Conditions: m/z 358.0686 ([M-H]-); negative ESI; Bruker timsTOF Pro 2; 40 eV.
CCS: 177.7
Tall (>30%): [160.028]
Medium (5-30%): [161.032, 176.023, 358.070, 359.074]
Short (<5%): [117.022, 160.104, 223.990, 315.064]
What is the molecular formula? C14H15F2N3O4S. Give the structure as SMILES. c1(=O)[nH]c(=O)c2cc(S(=O)(=O)N3CCC(C(F)F)CC3)ccc2[nH]1.
